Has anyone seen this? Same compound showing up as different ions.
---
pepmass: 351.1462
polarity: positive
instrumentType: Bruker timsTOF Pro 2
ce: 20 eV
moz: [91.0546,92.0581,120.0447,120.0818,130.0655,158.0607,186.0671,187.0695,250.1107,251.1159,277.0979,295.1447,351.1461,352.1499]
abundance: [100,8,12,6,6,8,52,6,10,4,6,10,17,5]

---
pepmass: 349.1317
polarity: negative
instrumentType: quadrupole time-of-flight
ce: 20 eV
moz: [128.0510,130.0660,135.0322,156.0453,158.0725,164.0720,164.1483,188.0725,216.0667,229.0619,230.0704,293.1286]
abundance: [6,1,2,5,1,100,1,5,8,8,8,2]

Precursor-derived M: 350.1389 from 351.1462 as [M+H]+; 350.1390 from 349.1317 as [M-H]-.
1. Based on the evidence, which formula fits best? C19H18N4O3
2. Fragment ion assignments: from the [M+H]+ precursor, 186.0671 C10H8N3O+; 120.0818 C8H10N+; 120.0447 C7H6NO+; 91.0546 C7H7+
3. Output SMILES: C(C)OC(=O)c1ccc(NC(=O)c2cn(Cc3ccccc3)nn2)cc1
